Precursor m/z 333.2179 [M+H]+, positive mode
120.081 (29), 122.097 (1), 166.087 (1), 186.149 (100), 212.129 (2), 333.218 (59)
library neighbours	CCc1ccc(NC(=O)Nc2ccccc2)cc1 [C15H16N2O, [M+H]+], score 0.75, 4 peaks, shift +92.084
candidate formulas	C19H28N2O3 (+1.9 ppm), C17H33O4P (-3.1 ppm), C14H29ClN6O (+4.5 ppm), C16H32N2O3S (-8.2 ppm), C17H27F3N2O (+9.3 ppm); 19 CHNOPSFCl formulas within 10 ppm
formula	C19H28N2O3
groups	amide; alcohol; primary amine; benzene ring; piperidine
smiles	CCOC1CC(O)C12CCN(C(=O)C(N)Cc1ccccc1)CC2
instrument	Bruker timsTOF Pro 2
collision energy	20 eV
ccs	184.6
